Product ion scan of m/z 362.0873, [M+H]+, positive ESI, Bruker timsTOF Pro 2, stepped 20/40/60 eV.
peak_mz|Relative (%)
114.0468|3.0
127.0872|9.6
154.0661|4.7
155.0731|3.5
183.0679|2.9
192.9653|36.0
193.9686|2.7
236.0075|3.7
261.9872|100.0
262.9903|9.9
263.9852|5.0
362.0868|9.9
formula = C17H20BrN3O
groups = amide; primary amine; benzene ring; pyrrolidine; aryl bromide
smiles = C1CC(CN)CN1C(=O)c1ccc(-c2ccccc2Br)n1C
